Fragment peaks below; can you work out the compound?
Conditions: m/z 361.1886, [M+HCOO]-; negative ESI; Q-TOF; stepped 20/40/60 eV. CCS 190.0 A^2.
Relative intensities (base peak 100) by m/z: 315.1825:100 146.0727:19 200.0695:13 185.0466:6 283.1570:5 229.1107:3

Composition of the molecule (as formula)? C17H24N4O2
Predicted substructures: amide; methoxy; pyridine; pyrazole
Propose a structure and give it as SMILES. COC1C(C)C(NC(=O)c2cnc3c(c2)c(C)nn3C)C1(C)C
